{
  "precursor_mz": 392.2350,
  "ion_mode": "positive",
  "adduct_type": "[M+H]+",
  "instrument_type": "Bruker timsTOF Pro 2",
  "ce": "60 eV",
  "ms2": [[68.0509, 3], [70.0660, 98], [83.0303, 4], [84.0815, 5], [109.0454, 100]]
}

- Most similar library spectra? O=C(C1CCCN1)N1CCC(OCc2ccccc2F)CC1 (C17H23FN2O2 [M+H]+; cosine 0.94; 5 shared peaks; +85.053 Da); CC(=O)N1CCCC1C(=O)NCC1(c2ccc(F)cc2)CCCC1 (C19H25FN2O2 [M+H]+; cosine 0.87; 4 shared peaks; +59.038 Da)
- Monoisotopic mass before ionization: 391.2271
- Elemental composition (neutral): C21H30FN3O3
- Proposed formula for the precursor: C21H31FN3O3+
- Structurally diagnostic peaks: 109.0454 = fluorobenzyl; 84.0815 = tetrahydropyridinium (piperidine type); 70.0660 = pyrrolinium (proline/pyrrolidine immonium)
- What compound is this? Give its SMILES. C1(OCc2ccc(F)cc2)CCN(C(=O)C2CCCN2C(=O)NC(C)C)CC1
